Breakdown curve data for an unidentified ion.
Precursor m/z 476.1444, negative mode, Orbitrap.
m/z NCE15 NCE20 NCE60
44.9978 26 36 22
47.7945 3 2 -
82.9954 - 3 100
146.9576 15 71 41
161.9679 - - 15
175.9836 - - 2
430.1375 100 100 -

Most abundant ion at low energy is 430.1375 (C20H24N5O2S2-); at high energy it is 82.9954 (C4H3S-).
Adduct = [M+HCOO]-
Formula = C20H25N5O2S2
Class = Organoheterocyclic compounds / Pyridines and derivatives
Smiles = O=S(=O)(c1cccs1)N1CCCC2(C1)Nc1cccnc1N=C2NC1CCCC1
Name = (Chimeric precursor selection)
